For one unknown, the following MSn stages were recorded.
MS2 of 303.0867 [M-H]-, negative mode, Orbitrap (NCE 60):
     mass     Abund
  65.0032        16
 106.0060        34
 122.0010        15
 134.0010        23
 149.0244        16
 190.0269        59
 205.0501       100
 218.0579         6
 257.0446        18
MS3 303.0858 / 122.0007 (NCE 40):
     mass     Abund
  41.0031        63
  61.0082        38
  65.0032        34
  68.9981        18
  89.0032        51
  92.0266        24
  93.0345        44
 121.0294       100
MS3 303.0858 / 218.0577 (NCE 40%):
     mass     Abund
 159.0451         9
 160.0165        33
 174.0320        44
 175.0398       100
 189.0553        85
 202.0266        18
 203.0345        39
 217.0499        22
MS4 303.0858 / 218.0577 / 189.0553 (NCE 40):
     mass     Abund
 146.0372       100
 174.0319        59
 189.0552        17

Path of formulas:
C16H15O6-, minus C10H13O3 gives C6H2O3-
C16H15O6-, minus C4H5O2 gives C12H10O4-, minus CHO gives C11H9O3-
{"formula": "C16H16O6", "smiles": "COC1=CC(=O)CC(C)C12Oc1cc(OC)cc(O)c1C2=O"}
